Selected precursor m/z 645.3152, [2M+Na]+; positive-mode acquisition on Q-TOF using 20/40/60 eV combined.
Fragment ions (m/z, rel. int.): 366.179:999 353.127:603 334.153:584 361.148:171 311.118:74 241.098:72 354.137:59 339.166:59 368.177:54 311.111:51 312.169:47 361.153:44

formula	C18H21N3O2
fragments	334.153 C18H21N3NaO2+
smiles	Cc1cccc2oc(C(=O)NC(C)c3cnn(C(C)C)c3)cc12
